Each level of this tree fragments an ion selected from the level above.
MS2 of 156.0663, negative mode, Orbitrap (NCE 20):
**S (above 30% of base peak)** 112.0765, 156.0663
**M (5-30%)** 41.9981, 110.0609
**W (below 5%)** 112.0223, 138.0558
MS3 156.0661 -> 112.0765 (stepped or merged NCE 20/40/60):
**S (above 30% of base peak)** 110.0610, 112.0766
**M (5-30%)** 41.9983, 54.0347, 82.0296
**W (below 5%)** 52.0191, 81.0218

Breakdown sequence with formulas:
C7H10NO3- -(CO2)-> C6H10NO-
1. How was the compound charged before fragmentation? [M-H]-
2. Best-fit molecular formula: C7H11NO3
3. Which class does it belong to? Organoheterocyclic compounds / Pyrrolidines
4. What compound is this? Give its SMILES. OC(=O)CCC1CCC(=O)N1
